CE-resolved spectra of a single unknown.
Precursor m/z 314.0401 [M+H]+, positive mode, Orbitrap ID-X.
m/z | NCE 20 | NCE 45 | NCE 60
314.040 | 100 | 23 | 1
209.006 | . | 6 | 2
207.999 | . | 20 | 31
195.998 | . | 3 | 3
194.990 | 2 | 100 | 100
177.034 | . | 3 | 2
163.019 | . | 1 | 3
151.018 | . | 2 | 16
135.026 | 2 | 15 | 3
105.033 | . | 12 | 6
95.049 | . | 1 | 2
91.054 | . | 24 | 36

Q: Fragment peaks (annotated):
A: 207.999 C10H7ClNS+; 135.026 C8H7S+; 105.033 C7H5O+; 91.054 C7H7+
Q: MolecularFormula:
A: C17H12ClNOS
Q: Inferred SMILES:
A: O=C(CSc1ccnc2cc(Cl)ccc12)c1ccccc1
